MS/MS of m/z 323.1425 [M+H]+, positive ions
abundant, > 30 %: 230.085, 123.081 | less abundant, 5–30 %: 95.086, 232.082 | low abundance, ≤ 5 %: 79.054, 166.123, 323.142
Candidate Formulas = C16H22N2O3S (+0.3 ppm), C14H16F2N6O (-0.4 ppm), C10H22ClF3N4O2 (-9.7 ppm), C12H23F4O3P (+9.7 ppm); 46 CHNOPSFCl formulas within 10 ppm
Formula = C16H22N2O3S
Fragments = 230.085 C10H16NO3S+; 123.081 C8H11O+; 95.086 C7H11+; 79.054 C6H7+
Smiles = O=C(NCCS(=O)(=O)Nc1ccccc1)C1C2CCCCC21
Instrument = Bruker timsTOF Pro 2
Collision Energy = 20 eV
Ccs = 178.6
